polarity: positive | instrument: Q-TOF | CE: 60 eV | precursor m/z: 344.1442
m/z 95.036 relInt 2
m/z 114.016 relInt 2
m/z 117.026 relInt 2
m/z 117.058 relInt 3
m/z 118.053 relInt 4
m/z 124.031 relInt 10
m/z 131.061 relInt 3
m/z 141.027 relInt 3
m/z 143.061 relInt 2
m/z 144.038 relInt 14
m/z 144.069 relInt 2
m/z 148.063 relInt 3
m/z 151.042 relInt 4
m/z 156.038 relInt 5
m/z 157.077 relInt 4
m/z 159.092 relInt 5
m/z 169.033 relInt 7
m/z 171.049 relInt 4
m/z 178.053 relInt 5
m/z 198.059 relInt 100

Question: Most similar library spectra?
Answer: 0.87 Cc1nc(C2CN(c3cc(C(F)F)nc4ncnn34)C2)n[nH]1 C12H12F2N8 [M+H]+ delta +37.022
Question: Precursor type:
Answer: [M+H]+
Question: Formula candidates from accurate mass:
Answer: C12H23F2N3O4S (-2.4 ppm), C16H15F2N7 (+3.6 ppm), C11H22FN3O8 (-6.3 ppm), C12H24Cl2FN5O (+8.0 ppm), C11H24ClFN5O2P (+8.5 ppm); 57 CHNOPSFCl formulas within 10 ppm
Question: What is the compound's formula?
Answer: C16H15F2N7
Question: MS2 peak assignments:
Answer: 198.059 C7H6F2N5+; 178.053 C7H5FN5+; 169.033 C6H3F2N4+; 159.092 C10H11N2+; 151.042 C6H4FN4+
Question: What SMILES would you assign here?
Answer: FC(F)c1cc(N2CC(c3ncc(C4CC4)cn3)C2)n2ncnc2n1
